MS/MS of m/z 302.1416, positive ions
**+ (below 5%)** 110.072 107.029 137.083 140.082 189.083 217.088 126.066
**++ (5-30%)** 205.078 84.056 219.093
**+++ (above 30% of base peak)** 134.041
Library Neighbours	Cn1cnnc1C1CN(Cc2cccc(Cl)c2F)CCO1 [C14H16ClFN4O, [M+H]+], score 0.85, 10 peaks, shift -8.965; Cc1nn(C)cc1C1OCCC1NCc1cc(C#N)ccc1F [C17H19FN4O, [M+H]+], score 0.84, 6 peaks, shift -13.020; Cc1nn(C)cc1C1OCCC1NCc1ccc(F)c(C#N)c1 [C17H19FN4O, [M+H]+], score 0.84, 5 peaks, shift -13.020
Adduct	[M+H]+
Formula	C15H16FN5O
Precursor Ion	C15H17FN5O+
Name	3-fluoro-4-{[2-(4-methyl-4H-1,2,4-triazol-3-yl)morpholin-4-yl]methyl}benzonitrile
Smiles	Cn1cnnc1C1CN(Cc2ccc(C#N)cc2F)CCO1
Instrument	Bruker timsTOF Pro 2
Collision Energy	40 eV
Ccs	169.8
